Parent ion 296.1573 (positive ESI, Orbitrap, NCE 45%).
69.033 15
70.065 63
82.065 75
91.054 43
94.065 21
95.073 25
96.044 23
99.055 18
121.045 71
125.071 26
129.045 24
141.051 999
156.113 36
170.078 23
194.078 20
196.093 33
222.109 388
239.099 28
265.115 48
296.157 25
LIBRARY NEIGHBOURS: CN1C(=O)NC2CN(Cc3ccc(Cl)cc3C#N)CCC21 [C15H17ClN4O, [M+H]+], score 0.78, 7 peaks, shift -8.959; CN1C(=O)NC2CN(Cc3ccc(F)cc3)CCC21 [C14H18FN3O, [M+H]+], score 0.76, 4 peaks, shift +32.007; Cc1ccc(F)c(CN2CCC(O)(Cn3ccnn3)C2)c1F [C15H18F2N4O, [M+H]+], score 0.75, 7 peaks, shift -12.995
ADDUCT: [M+H]+
FORMULA: C15H19F2N3O
SMILES: CN1C(=O)NC2CN(CCc3ccc(F)c(F)c3)CCC21
